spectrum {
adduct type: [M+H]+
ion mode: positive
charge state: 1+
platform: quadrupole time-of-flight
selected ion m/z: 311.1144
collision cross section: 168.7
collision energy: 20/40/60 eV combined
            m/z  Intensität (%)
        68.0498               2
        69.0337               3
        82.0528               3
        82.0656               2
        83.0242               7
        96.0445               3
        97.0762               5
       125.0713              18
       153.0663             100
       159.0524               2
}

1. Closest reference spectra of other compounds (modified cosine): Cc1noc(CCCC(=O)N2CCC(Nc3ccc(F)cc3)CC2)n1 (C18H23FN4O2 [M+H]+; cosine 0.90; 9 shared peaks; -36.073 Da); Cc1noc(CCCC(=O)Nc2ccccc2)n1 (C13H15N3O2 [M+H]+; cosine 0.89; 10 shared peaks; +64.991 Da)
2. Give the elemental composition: C16H14N4O3
3. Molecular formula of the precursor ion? C16H15N4O3+
4. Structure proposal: Cc1noc(CCCc2nc(-c3cc4ccccc4o3)no2)n1
